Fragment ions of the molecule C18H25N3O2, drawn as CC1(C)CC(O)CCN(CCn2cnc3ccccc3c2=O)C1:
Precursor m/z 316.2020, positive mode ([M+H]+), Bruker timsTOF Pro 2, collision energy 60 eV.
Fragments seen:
**Minor (0-5%)** 75.0237,104.0500
**Intermediate (5-30%)** 102.0342
**Dominant (30-100%)** 129.0454,130.0293,173.0711
